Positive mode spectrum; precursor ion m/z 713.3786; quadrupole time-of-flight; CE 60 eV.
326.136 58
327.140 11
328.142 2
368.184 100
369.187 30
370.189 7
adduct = [2M+Na]+
formula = C20H27NO4
smiles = Cc1cc2occ(CC(=O)NCCC(=O)OC(C)C)c2cc1C(C)C
name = propan-2-yl 3-{2-[6-methyl-5-(propan-2-yl)-1-benzofuran-3-yl]acetamido}propanoate
